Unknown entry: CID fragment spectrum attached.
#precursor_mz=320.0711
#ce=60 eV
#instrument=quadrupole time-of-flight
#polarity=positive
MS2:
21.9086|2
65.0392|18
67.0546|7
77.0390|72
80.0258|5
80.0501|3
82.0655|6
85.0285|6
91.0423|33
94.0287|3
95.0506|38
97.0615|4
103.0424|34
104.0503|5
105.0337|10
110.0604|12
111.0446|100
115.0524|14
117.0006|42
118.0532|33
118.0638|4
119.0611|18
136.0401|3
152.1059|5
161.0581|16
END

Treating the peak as [M+H]+ leaves a neutral of 320.0711 - 1.0073 = 319.0638 Da.
Taking C14H13N3O4S from the 73 candidates at 10 ppm (+3.6 ppm error, RDBE 10).
With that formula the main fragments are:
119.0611 C7H7N2+, loss of C7H7NO4S
118.0532 C7H6N2+, loss of C7H8NO4S
117.0006 C4H5O2S+, loss of C10H9N3O2
95.0506 C6H7O+, loss of C8H7N3O3S
77.0390 C6H5+, loss of C8H9N3O4S; phenyl
67.0546 C5H7+, loss of C9H7N3O4S
65.0392 C5H5+, loss of C9H9N3O4S
Structure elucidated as Cc1cc(S(=O)(=O)Nc2nnc(-c3ccccc3)o2)c(C)o1; its formula is C14H13N3O4S.
